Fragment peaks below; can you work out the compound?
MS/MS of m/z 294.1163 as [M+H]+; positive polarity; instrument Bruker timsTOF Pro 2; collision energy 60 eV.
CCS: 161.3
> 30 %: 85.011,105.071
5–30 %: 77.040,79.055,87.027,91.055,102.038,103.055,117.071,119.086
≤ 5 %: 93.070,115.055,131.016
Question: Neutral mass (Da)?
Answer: 293.1086
Question: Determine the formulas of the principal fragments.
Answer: 105.071 C8H9+; 103.055 C8H7+; 91.055 C7H7+; 85.011 C4H5S+; 77.040 C6H5+
Question: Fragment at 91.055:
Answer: C7H7+
Question: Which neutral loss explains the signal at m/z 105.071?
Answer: C7H11NO3S
Question: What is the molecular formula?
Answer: C15H19NO3S
Question: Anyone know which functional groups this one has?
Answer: carboxylic acid; amide; thioether; benzene ring
Question: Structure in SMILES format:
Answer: Cc1ccc(CCC(=O)NC2(C(=O)O)CCSC2)cc1
